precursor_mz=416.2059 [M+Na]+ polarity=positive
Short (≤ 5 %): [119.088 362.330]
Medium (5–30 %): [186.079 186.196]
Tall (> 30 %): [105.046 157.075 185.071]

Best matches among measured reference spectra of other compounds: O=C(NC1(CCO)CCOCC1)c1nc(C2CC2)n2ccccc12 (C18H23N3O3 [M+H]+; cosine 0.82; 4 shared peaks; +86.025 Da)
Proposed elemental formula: C22H27N5O2
Calculated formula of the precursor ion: C22H27N5NaO2+
Enter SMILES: CC(C)c1nc(C2CCCCCN2C(=O)c2nc(C3CC3)n3ccccc23)no1
Instrument: Bruker timsTOF Pro 2
Energy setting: 60 eV
CCS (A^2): 207.1
